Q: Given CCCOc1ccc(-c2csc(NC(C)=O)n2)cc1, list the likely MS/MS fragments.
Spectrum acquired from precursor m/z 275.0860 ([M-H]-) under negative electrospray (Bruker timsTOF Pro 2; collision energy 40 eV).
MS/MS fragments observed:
strong (>30%): 83.0252 147.9993 189.0125 [C9H5N2OS-] 190.0201 [C9H6N2OS-]
medium (5-30%): 118.0296 232.0318 [C11H8N2O2S-]
weak (<5%): 65.0136 217.0040
Collision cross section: 172.8
